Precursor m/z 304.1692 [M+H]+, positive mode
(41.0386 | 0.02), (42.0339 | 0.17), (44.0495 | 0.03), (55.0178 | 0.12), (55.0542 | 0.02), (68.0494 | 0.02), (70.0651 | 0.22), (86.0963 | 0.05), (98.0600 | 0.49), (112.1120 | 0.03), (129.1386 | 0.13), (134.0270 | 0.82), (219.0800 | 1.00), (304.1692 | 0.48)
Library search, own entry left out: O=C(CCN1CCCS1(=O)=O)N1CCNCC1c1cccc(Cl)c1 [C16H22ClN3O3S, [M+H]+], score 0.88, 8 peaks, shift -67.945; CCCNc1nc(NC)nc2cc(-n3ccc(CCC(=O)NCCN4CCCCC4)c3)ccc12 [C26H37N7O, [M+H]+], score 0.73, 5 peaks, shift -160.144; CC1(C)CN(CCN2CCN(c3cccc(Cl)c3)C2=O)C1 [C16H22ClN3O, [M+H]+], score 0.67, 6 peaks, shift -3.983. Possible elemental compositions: C13H25N3O3S (+0.9 ppm), C21H21NO (-1.3 ppm), C8H20F3N7O2 (-3.7 ppm), C10H23F2N3O5 (+4.4 ppm); 9 CHNOPSFCl formulas within 5 ppm. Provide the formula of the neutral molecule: C13H25N3O3S. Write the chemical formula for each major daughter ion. 219.0800 C8H15N2O3S+; 134.0270 C4H8NO2S+; 129.1386 C7H17N2+; 98.0600 C5H8NO+; 86.0963 C5H12N+; 70.0651 C4H8N+; 55.0178 C3H3O+; 42.0339 C2H4N+. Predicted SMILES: CN1CCN(C(=O)CCN2CCCS2(=O)=O)C(C)(C)C1. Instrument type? Orbitrap ID-X, MSn scans merged into one pseudo-MS2. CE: stepped or merged NCE 20/30/40/60.
